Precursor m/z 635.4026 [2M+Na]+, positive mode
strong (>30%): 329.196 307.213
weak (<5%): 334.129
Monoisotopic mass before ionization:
306.2056
From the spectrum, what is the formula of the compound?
C16H26N4O2
Which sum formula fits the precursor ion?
C32H52N8NaO4+
Which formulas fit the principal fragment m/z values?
329.196 C16H26N4NaO2+
Instrument:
Bruker timsTOF Pro 2
Energy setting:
20 eV
Collision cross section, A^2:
261.6
